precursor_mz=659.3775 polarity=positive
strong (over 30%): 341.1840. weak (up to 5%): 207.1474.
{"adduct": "[2M+Na]+", "neutral_mass": "318.1943", "formula": "C18H26N2O3", "rdbe": "7", "smiles": "CCCC(=O)NCC1CCCN(C(=O)COc2ccccc2)C1", "name": "N-{[1-(2-phenoxyacetyl)piperidin-3-yl]methyl}butanamide", "instrument": "Bruker timsTOF Pro 2", "collision_energy": "40 eV", "ccs": "246.7"}
